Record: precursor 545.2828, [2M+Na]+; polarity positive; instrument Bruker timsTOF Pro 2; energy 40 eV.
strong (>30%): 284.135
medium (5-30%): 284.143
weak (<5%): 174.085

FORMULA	C14H19N3O2
